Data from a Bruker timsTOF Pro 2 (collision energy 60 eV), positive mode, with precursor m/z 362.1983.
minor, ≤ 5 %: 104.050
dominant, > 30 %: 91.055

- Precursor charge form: [M+H]+
- What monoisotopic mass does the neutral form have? 361.1903
- What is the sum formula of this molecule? C21H23N5O
- Assign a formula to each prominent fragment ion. 104.050 C7H6N+; 91.055 C7H7+
- Peaks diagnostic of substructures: 91.055 = benzyl/tropylium
- Structure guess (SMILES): c1(CN2CCN(C(=O)Cn3cnc(-c4ccccc4)n3)CC2)ccccc1
